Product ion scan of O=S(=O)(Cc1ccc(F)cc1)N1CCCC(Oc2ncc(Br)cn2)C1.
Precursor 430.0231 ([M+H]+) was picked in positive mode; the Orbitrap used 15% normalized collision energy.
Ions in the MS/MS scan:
- big peaks (30-100%): 256.0796,192.1177
- mid-size peaks (5-30%): 109.0446
